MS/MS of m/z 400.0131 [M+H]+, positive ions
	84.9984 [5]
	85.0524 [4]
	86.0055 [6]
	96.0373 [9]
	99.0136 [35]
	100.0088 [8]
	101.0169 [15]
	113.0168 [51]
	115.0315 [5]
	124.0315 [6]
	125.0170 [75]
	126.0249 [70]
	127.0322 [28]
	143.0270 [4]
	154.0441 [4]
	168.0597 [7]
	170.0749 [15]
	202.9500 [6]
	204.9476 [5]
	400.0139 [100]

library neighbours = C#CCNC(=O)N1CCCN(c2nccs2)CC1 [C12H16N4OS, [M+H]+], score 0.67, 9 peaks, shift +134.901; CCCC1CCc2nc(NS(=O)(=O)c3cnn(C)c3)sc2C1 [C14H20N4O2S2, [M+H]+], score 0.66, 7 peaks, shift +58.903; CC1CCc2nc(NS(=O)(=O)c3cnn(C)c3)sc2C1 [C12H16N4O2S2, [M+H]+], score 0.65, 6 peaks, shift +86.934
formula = C15H15BrFN3O2S
smiles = O=C(COc1ccc(Br)cc1F)N1CCN(c2nccs2)CC1
instrument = Bruker timsTOF Pro 2
collision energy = stepped 20/40/60 eV
ccs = 177.8
